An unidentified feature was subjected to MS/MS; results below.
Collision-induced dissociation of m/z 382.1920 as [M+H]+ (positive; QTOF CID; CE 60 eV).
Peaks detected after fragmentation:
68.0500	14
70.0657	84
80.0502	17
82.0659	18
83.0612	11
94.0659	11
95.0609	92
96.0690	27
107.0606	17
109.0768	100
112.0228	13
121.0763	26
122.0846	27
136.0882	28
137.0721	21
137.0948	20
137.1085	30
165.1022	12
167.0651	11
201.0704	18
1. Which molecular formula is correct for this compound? C17H27N5O3S
2. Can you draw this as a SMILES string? CCc1nn(C)c(CC)c1S(=O)(=O)NC1CCCOC1c1cnn(C)c1
